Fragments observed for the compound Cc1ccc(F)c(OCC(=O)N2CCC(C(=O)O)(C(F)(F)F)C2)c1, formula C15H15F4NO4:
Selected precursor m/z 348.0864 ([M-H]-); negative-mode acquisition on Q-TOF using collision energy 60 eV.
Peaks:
89.040/24 (C7H5-),109.046/21 (C7H6F-),117.034/13 (C8H5O-),124.057/18 (C7H7FN-),125.041/100 (C7H6FO-),132.045/5,165.035/4,165.039/5
